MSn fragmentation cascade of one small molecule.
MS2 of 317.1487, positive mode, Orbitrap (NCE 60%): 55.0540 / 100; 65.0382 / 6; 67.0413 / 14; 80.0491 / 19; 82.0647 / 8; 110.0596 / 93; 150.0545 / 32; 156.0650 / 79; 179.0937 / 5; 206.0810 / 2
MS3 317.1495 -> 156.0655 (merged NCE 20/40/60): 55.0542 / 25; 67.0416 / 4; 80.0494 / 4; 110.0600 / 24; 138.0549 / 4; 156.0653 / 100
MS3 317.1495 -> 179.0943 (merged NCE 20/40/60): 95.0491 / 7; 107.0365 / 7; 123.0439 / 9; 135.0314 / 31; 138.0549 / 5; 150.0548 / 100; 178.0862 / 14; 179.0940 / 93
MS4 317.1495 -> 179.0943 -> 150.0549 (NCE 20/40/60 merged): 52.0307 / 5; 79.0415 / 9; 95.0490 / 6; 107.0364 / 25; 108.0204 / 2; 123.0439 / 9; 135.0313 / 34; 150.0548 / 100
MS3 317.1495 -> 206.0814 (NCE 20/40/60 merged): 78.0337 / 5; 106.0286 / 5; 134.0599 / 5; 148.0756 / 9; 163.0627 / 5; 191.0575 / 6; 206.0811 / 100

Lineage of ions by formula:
C17H21N2O4+ -(C7H8NO2)-> C10H13NO2+ -(C2H5)-> C8H8NO2+
C17H21N2O4+ -(C6H9NO)-> C11H12NO3+
Which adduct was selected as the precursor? [M+H]+
Which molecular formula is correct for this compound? C17H20N2O4
Proposed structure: CCCc1nc(C(=O)N2CC(C)Oc3ccc(OC)cc32)co1
Which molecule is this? 6-methoxy-2-methyl-4-(2-propyl-1,3-oxazole-4-carbonyl)-3,4-dihydro-2H-1,4-benzoxazine
